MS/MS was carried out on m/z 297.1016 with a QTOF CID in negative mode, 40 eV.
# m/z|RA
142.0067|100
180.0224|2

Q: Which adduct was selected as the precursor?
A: [M-H]-
Q: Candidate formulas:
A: C13H11FN8 (-0.7 ppm), C14H19ClN2O3 (+1.5 ppm), C10H20FN2O5P (-1.7 ppm), C8H20ClN6O2P (+5.0 ppm), C11H19FO8 (+8.3 ppm); 38 CHNOPSFCl formulas within 10 ppm
Q: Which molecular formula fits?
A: C14H19ClN2O3
Q: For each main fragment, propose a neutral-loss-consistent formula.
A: 142.0067 C6H5ClNO-
Q: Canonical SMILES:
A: CCN(CC)C(=O)CCC(=O)Nc1cccc(Cl)c1O
Q: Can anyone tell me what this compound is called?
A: N'-(3-chloro-2-hydroxyphenyl)-N,N-diethylbutanediamide
